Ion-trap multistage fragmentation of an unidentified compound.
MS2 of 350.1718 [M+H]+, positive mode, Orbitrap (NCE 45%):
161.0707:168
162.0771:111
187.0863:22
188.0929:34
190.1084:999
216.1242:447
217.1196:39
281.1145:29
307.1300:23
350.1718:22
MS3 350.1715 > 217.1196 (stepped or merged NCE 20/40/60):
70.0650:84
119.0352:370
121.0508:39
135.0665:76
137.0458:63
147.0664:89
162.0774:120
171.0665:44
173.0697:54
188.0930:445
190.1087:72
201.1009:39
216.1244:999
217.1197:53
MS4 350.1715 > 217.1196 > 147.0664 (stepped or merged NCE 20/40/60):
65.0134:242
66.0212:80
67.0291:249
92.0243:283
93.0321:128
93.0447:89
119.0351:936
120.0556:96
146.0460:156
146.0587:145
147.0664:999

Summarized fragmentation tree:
C18H20N7O+ -(C8H7NO)-> C10H13N6+ -(C3H6N2)-> C7H7N4+
- what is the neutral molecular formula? C18H19N7O
- Report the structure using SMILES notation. CCn1cnc2c(N3CCN(c4nc5ccccc5o4)CC3)ncnc21
- Any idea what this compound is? 6-[4-(1,3-benzoxazol-2-yl)piperazin-1-yl]-9-ethyl-9H-purine
